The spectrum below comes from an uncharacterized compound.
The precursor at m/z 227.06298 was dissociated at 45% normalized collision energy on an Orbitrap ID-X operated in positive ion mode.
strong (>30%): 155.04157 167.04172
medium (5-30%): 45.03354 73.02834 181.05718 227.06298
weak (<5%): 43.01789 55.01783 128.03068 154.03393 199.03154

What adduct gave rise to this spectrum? [M+H]+. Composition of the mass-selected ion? C10H9F2N2O2+. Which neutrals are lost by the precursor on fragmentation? C2H4O2 (acetic acid) to 167.04172. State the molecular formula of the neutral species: C10H8F2N2O2. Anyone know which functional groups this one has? carboxylic acid; benzene ring; imidazole; aryl fluoride. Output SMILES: O=C(O)CCn1cnc2cc(F)c(F)cc21. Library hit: 3-(5,6-difluoro-1H-1,3-benzodiazol-1-yl)propanoic acid.
